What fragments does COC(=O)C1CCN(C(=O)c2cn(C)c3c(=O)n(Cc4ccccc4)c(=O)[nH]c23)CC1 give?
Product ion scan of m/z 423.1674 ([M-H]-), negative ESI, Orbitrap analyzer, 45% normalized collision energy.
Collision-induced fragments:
135.0557 24
232.1084 15
240.1142 6
247.0955 6
254.0933 15
258.0872 9
264.1346 24
268.1087 15
290.1143 100
391.1413 56
423.1674 44
